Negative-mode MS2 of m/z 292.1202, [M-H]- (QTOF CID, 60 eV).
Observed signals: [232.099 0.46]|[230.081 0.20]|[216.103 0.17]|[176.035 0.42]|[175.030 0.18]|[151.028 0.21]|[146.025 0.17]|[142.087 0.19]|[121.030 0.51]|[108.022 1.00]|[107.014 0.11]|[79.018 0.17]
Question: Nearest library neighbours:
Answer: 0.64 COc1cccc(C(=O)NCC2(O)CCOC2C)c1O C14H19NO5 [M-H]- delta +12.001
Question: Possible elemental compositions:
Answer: C8H16F5N5O (-0.1 ppm), C15H19NO5 (+3.9 ppm), C14H20N3O2P (-6.3 ppm), C10H17F2N5O3 (-8.4 ppm), C6H18F3N7OS (+9.9 ppm); 23 CHNOPSFCl formulas within 10 ppm
Question: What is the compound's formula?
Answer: C15H19NO5
Question: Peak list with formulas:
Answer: 232.099 C13H14NO3-, 121.030 C7H5O2-, 108.022 C6H4O2-
Question: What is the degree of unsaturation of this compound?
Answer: 7
Question: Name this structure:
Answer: 2-[1-(2-hydroxy-5-methoxybenzoyl)piperidin-4-yl]acetic acid
Question: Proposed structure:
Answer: COc1ccc(O)c(C(=O)N2CCC(CC(=O)O)CC2)c1
